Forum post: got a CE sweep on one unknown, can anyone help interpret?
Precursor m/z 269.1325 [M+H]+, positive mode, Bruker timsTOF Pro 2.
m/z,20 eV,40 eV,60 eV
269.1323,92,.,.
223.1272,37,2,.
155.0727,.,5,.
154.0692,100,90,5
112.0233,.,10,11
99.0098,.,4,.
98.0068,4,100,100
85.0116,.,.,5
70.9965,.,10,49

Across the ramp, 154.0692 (C8H12NS+) is the base peak at the low end and 98.0068 (C4H4NS+) at the high end.
{"formula": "C13H20N2O2S", "smiles": "CC(C)(C)c1nc(CN2CCCC2C(=O)O)cs1"}
